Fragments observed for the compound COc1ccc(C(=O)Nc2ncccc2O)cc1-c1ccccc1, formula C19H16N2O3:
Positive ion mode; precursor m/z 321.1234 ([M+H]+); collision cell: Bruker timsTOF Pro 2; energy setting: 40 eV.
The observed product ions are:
strong (>30%): 168.0578 [C12H8O+] 211.0763 [C14H11O2+]
medium (5-30%): 153.0705 [C12H9+] 155.0856 [C12H11+] 183.0813 [C13H11O+]
weak (<5%): 140.0621 [C11H8+] 152.0630 [C12H8+] 165.0702 [C13H9+]
CCS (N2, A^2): 182.1
